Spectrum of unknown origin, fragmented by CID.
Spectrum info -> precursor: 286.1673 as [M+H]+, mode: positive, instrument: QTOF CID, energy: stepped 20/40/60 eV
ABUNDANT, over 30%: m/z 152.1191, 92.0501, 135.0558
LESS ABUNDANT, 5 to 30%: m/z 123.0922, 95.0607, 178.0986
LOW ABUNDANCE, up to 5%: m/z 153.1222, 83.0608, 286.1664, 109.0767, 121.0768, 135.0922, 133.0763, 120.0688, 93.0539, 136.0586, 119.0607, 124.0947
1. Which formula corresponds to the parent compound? C15H19N5O
2. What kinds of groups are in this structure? urea, pyridine, pyrrolidine, imidazole
3. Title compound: 3-(1-methyl-1H-imidazol-2-yl)-N-[(pyridin-2-yl)methyl]pyrrolidine-1-carboxamide
4. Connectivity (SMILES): Cn1ccnc1C1CCN(C(=O)NCc2ccccn2)C1
